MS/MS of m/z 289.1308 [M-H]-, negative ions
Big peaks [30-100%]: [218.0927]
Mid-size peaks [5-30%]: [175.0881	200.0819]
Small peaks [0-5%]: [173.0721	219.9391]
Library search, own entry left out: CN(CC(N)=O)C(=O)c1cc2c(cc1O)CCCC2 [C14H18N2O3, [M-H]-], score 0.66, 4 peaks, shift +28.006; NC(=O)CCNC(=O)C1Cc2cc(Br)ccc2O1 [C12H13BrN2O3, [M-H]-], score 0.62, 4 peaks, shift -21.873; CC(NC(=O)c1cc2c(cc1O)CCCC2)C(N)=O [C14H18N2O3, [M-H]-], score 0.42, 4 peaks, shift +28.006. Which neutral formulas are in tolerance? C14H18N4O3 (+0.6 ppm), C9H21F3N4OS (-2.6 ppm), C8H20F2N4O5 (-7.2 ppm), C14H18F4N2 (-8.7 ppm); 20 CHNOPSFCl formulas within 10 ppm. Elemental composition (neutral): C14H18N4O3. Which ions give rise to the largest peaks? 218.0927 C11H12N3O2-; 200.0819 C11H10N3O-; 175.0881 C10H11N2O-; 173.0721 C10H9N2O-. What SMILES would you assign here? CCNC(=O)NC(=O)CNc1cccc2c1CN(C)C2=O. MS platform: Bruker timsTOF Pro 2. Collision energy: 20/40/60 eV combined. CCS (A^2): 191.2.
